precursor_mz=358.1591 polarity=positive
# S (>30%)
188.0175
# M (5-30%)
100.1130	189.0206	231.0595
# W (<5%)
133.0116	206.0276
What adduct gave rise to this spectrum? [M+H]+
Possible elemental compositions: C10H25FN7O2PS (+1.7 ppm), C19H23N3O2S (+2.0 ppm), C14H23F4N3OS (+5.7 ppm), C14H29FNO4PS (-5.8 ppm), C18H22F3NO3 (-9.4 ppm); 67 CHNOPSFCl formulas within 10 ppm
What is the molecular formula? C19H23N3O2S
Total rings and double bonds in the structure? 10
Q: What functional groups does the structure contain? amide; benzene ring; piperidine; thiazole
Structure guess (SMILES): CC(NC(=O)c1ncsc1-c1ccccc1)C(=O)N1CCCCC1C
MS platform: Bruker timsTOF Pro 2
Energy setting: 40 eV
Collision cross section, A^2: 190.2
